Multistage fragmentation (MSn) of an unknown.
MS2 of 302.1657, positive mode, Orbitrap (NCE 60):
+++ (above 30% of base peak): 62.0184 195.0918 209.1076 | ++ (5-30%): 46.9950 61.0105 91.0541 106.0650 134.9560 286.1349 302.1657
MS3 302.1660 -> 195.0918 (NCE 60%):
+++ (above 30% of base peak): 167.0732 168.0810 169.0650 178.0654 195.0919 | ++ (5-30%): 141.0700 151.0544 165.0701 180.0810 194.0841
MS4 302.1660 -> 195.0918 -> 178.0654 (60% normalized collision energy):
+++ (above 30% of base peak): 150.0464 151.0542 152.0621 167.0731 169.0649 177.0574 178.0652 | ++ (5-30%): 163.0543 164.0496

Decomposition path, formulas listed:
C20H20N3+ -(C7H9N)-> C13H11N2+ -(H3N)-> C13H8N+
Question: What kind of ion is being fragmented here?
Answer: [M+H]+
Question: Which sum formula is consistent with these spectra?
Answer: C20H19N3
Question: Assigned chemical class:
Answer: Benzenoids > Benzene and substituted derivatives > Diphenylmethanes
Question: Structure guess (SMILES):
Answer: CC1=CC(=C(c2ccc(N)cc2)c2ccc(N)cc2)C=CC1=N
